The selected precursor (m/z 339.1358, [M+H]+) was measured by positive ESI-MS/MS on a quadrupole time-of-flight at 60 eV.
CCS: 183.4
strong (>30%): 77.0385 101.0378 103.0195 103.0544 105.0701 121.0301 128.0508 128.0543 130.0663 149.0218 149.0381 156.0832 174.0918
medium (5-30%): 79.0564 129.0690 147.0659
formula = C16H22N2O4S
smiles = CCOC(=O)N1CCN(S(=O)(=O)c2ccc3c(c2)CCC3)CC1
